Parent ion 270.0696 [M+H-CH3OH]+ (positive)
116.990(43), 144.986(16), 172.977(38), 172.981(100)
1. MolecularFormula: C14H17ClFNO3
2. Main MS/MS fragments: 172.981 C7H3ClFO2+, 144.986 C6H3ClFO+, 116.990 C5H3ClF+
3. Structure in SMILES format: c1c(C(=O)NC(C)C2(OC)CCC2)cc(Cl)c(O)c1F
4. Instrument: Bruker timsTOF Pro 2
5. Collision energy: 40 eV
6. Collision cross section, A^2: 161.0
